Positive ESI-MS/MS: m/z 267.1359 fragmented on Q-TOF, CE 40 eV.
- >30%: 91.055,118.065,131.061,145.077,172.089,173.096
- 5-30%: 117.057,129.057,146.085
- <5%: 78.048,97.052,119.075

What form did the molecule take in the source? [M+H]+. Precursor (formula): C14H15N6+. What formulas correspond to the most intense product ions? 172.089 C10H10N3+, 118.065 C8H8N+, 91.055 C7H7+. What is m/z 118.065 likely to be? C8H8N+. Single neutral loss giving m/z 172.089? C4H5N3. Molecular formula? C14H14N6. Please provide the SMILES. Cc1cc(CNc2cnccn2)ccc1-n1cncn1.
